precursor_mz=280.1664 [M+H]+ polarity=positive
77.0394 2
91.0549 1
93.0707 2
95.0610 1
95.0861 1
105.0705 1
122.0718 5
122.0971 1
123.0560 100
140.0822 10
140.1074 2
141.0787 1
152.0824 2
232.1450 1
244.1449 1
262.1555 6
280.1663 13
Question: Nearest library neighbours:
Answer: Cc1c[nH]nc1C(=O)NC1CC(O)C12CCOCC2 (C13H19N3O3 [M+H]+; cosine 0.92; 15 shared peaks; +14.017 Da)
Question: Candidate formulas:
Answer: C11H22FN3O4 (-1.1 ppm), C12H26NO4P (-2.9 ppm), C14H21N3O3 (+3.0 ppm), C12H18FN7 (-5.9 ppm), C14H21F4N (-6.8 ppm); 12 CHNOPSFCl formulas within 10 ppm
Question: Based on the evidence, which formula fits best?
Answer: C14H21N3O3
Question: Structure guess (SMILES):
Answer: [nH]1nc(C(=O)NC2CC(O)C23CCOCC3)c(C)c1C
Question: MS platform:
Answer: Bruker timsTOF Pro 2
Question: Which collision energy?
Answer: 20/40/60 eV combined
Question: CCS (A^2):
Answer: 165.1
